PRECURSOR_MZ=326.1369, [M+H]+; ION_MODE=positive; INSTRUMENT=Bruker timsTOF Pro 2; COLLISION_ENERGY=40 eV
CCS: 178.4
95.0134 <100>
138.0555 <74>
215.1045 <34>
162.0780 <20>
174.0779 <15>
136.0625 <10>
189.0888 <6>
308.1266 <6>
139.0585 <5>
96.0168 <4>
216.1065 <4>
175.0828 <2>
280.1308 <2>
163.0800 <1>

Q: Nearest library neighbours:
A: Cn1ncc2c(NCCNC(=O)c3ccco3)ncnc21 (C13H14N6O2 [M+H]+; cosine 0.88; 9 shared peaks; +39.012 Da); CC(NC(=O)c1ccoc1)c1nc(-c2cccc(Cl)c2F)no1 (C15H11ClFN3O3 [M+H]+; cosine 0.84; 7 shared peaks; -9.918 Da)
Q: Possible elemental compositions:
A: C14H19F4NO3 (-1.5 ppm), C15H15N7O2 (+2.8 ppm), C20H17F2NO (+5.5 ppm), C16H20FNO5 (-9.0 ppm); 48 CHNOPSFCl formulas within 10 ppm
Q: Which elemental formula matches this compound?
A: C15H15N7O2
Q: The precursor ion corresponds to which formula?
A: C15H16N7O2+
Q: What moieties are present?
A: amide, nitrile, furan, pyrazole, pyrimidine
Q: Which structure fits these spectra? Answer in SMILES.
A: N#CCCn1ncc2c(NCCNC(=O)c3ccco3)ncnc21
Q: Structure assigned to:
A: N-(2-{[1-(2-cyanoethyl)-1H-pyrazolo[3,4-d]pyrimidin-4-yl]amino}ethyl)furan-2-carboxamide
